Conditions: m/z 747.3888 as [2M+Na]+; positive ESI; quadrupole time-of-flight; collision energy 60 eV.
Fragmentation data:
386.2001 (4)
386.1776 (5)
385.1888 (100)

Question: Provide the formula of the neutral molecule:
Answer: C20H27FN2O3
